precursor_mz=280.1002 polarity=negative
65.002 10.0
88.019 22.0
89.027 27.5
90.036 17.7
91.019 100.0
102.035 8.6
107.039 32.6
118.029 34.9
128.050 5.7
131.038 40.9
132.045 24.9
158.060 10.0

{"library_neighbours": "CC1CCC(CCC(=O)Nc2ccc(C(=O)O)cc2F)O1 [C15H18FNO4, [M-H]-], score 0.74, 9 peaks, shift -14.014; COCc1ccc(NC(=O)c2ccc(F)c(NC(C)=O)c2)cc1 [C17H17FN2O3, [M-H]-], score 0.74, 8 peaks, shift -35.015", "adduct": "[M-H]-", "candidate_formulas": "C14H16FNO4 (+4.1 ppm), C7H19N7OS2 (-6.3 ppm), C9H17ClFN5O2 (+7.1 ppm); 23 CHNOPSFCl formulas within 10 ppm", "formula": "C14H16FNO4", "fragments": "158.060 C10H8NO-; 132.045 C8H6NO-; 131.038 C8H5NO-; 118.029 C7H4NO-; 91.019 C6H3O-; 89.027 C6H3N-; 88.019 C6H2N-; 65.002 C4HO-", "smiles": "O=C(CC1CCCCO1)Nc1ccc(C(=O)O)cc1F", "instrument": "Bruker timsTOF Pro 2", "collision_energy": "60 eV", "ccs": "173.7"}
